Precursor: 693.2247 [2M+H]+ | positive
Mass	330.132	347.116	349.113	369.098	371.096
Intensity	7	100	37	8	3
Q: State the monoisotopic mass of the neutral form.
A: 346.1084
Q: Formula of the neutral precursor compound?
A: C18H19ClN2O3
Q: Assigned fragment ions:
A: 347.116 C18H20ClN2O3+
Q: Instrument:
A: Bruker timsTOF Pro 2
Q: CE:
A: 20 eV
Q: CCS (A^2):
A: 253.3
